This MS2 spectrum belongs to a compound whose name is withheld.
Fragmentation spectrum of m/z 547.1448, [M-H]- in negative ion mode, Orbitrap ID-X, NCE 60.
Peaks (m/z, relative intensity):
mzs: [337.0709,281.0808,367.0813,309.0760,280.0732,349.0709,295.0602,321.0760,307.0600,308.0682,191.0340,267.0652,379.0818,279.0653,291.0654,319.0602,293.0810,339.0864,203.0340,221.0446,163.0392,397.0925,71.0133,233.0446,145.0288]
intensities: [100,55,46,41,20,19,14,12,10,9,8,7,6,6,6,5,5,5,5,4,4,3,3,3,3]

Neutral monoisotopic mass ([M-H]-): 547.1448 + 1.0073 = 548.1521 Da
Accurate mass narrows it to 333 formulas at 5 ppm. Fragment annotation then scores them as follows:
C25H23F3N4O7 +0.4 ppm, 98%
C25H29ClF4N2O3S -0.5 ppm, 100%
C26H27F2N2O7P -0.6 ppm, 99%
C26H28O13 -1.7 ppm, 100%
Result: C26H28O13 (-1.7 ppm, RDBE 13). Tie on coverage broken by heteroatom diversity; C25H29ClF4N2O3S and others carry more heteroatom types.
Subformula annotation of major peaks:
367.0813 C20H15O7-, loss of a hexose (C6H12O6)
349.0709 C20H13O6-, loss of C6H14O7
337.0709 C19H13O6-, loss of C7H14O7
321.0760 C19H13O5-, loss of C7H14O8
309.0760 C18H13O5-, loss of C8H14O8
307.0600 C18H11O5-, loss of C8H16O8
295.0602 C17H11O5-, loss of C9H16O8
281.0808 C17H13O4-, loss of C9H14O9
280.0732 C17H12O4-, loss of C9H15O9
Answer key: Chrysin 6-C-glucoside 8-C-arabinoside (C26H28O13); SMILES C1(O)C(CO)OC(c2c(O)c(C3OCC(O)C(O)C3O)c3oc(-c4ccccc4)cc(=O)c3c2O)C(O)C1O
Classification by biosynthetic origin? Shikimates and Phenylpropanoids; Flavonoids; Flavones
Exam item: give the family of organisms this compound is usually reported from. Lamiaceae
